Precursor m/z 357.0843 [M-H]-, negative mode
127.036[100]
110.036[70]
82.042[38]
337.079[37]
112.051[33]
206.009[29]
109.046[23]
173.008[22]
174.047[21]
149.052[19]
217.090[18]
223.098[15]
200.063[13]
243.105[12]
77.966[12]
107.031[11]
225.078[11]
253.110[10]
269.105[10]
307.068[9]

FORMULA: C14H16F2N4O3S
SMILES: Cc1n[nH]c(C2OCCC2NS(=O)(=O)c2ccc(C)c(F)c2F)n1
INSTRUMENT: Bruker timsTOF Pro 2
COLLISION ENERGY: 40 eV
CCS: 176.3
